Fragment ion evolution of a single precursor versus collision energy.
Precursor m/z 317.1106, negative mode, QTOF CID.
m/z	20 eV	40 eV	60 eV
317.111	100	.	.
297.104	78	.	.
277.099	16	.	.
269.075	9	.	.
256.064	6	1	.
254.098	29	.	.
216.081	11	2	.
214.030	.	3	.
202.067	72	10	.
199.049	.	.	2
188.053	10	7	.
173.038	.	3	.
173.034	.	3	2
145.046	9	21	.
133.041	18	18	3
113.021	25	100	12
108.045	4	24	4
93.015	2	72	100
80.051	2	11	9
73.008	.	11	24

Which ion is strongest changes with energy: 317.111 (C17H15F2N2O2-) at the low end, 93.015 (C6H2F-) at the high end.
adduct: [M-H]-
formula: C17H16F2N2O2
smiles: Cn1ccc(C(=O)NC(c2cc(F)ccc2F)C2CC2)cc1=O
name: N-[cyclopropyl(2,5-difluorophenyl)methyl]-1-methyl-2-oxo-1,2-dihydropyridine-4-carboxamide
